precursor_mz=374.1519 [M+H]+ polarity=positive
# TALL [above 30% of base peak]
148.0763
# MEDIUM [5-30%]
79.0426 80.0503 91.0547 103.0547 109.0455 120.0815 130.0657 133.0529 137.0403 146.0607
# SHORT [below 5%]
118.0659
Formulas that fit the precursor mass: C12H26ClFN5O3P (+0.1 ppm), C12H20FN9O2S (+0.4 ppm), C19H20FN3O4 (+2.2 ppm), C11H22ClF6N5 (-5.8 ppm); 89 CHNOPSFCl formulas within 10 ppm
Formula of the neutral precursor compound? C19H20FN3O4
State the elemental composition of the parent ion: C19H21FN3O4+
What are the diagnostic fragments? 109.0455 = fluorobenzyl; 91.0547 = benzyl/tropylium
Total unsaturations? 11
Please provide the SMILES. O=C(NCc1cc(F)cc2c1OCOC2)NC1CCOC1c1ccncc1
Instrument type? Bruker timsTOF Pro 2
CE: 60 eV
CCS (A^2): 182.9
